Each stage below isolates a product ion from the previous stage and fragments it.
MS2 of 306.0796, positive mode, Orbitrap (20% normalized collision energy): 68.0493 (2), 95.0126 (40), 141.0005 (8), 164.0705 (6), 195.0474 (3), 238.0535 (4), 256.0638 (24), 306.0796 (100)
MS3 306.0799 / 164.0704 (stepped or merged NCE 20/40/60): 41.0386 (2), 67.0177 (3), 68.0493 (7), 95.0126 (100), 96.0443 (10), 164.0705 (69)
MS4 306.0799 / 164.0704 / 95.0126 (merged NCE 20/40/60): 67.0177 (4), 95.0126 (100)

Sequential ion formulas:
C15H16NO4S+, minus C6H6O2S gives C9H10NO2+, minus C4H7N gives C5H3O2+
1. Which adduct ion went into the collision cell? [M+H]+
2. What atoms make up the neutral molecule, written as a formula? C15H15NO4S
3. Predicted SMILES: O=C(c1ccco1)N1CCC(S(=O)(=O)c2ccccc2)C1
